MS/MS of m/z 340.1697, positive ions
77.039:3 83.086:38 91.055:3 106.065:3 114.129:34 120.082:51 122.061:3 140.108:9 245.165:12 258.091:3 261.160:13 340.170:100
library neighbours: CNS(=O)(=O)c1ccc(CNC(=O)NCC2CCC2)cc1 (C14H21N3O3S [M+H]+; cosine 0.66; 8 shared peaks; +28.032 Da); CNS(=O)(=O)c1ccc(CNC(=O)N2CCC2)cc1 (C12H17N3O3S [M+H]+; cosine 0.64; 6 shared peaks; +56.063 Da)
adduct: [M+H]+
formula: C16H25N3O3S
fragments: 120.082 C8H10N+, 114.129 C7H16N+, 83.086 C6H11+
diagnostic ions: 91.055 = benzyl/tropylium, 77.039 = phenyl
smiles: CNS(=O)(=O)c1ccc(CNC(=O)N(C)CC2CCCC2)cc1
instrument: Bruker timsTOF Pro 2
collision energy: stepped 20/40/60 eV
ccs: 187.9
